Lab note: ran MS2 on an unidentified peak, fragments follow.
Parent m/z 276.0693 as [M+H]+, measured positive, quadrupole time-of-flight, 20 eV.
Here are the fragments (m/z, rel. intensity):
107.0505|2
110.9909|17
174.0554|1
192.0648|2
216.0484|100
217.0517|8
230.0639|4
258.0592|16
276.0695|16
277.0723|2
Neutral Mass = 275.0616
Precursor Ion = C14H14NO3S+
Fragments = 258.0592 C14H12NO2S+; 230.0639 C13H12NOS+; 216.0484 C12H10NOS+; 110.9909 C5H3OS+
Neutral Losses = H2O (water) to 258.0592; CH2O2 (formic acid (or H2O + CO)) to 230.0639; C2H4O2 (acetic acid) to 216.0484
Formula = C14H13NO3S
Rdbe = 9
Groups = carboxylic acid; amide; benzene ring; thiophene
Smiles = O=C(O)CCc1ccc(NC(=O)c2ccsc2)cc1
Name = 3-[4-(thiophene-3-amido)phenyl]propanoic acid
